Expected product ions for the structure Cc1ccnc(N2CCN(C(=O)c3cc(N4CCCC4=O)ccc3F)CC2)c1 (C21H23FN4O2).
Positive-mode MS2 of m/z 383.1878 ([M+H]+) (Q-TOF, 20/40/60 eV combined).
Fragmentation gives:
strong (>30%): 178.067 206.062 383.188
medium (5-30%): 150.035 249.104
weak (<5%): 109.045 122.040 130.065 135.048 135.092 176.119 205.077
Collision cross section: 186.4
